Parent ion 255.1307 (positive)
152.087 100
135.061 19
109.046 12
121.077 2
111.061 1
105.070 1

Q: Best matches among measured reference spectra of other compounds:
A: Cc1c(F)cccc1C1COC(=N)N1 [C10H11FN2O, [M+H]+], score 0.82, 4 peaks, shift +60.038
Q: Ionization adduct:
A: [M+H]+
Q: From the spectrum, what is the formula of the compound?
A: C13H16F2N2O
Q: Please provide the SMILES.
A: O=C(NCCCF)NC1CC1c1cccc(F)c1
Q: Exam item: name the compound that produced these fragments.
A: 1-[(1R,2S)-2-(3-fluorophenyl)cyclopropyl]-3-(3-fluoropropyl)urea
Q: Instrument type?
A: Bruker timsTOF Pro 2
Q: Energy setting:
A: 20 eV
Q: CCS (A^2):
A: 231.6
